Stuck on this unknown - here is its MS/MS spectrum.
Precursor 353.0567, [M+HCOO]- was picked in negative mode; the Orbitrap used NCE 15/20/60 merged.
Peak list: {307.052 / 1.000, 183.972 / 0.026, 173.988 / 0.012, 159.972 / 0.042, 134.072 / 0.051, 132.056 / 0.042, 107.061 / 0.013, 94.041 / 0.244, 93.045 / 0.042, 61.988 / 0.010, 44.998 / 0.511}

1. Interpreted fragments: 307.052 C14H13Cl2N4-; 159.972 C6H4Cl2N-; 134.072 C7H8N3-; 132.056 C7H6N3-; 94.041 C4H4N3-; 93.045 C5H5N2-
2. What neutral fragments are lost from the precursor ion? CH2O2 (formic acid from the adduct) to 307.052
3. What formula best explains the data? C14H14Cl2N4
4. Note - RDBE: 9
5. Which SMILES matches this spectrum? Clc1ccc(N2CCC(Nc3cnccn3)C2)cc1Cl
